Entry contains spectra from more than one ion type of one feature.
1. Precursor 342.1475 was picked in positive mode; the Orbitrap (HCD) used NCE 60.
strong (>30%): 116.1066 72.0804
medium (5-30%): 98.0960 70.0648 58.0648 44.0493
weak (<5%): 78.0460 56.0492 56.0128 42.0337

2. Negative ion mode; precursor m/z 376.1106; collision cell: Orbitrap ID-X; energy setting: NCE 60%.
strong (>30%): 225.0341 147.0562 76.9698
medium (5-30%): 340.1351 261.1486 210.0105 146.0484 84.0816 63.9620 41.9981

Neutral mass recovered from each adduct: 341.1402 from 342.1475 as [M+H]+, 341.1412 from 376.1106 as [M+Cl]-.
Formula: C15H23N3O4S
Fragments: from the [M+H]+ precursor, 116.1066 C6H14NO+, 98.0960 C6H12N+, 72.0804 C4H10N+, 70.0648 C4H8N+, 58.0648 C3H8N+
Smiles: CC1CN(C(=O)NCc2cccc(NS(C)(=O)=O)c2)CCCO1
